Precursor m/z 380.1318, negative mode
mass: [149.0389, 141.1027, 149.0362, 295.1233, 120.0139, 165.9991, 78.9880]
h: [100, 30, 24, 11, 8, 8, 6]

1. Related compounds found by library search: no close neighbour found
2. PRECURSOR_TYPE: [M+HCOO]-
3. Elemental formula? C13H25N3O3S2
4. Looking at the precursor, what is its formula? C14H26N3O5S2-
5. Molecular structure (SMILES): O=C(NCCS(=O)(=O)N1CCSCC1)NC1CCCCC1
6. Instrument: Bruker timsTOF Pro 2
7. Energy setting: 40 eV
8. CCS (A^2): 186.0
